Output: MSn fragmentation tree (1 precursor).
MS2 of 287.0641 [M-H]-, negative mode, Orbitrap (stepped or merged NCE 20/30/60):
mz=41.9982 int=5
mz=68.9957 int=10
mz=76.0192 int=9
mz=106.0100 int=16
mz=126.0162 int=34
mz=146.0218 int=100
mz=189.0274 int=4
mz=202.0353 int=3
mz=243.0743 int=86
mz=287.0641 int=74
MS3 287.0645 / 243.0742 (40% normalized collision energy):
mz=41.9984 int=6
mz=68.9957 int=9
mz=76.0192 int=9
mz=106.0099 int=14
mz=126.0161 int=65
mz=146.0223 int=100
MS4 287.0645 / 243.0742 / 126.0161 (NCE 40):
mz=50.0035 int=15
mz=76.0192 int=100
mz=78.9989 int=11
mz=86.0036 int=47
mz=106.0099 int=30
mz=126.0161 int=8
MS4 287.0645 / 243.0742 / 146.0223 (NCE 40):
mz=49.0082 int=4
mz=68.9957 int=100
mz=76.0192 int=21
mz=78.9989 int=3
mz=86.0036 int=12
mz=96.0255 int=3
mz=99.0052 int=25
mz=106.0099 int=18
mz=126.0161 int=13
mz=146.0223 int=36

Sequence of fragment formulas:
C12H10F3N2O3-, minus CO2 gives C11H10F3N2O-, minus C5H8FNO gives C6H2F2N-
C12H10F3N2O3-, minus CO2 gives C11H10F3N2O-, minus C5H7NO gives C6H3F3N-
Formula: C12H11F3N2O3
Smiles: O=C(O)C1CCN(C(=O)c2ccc(C(F)(F)F)cn2)C1
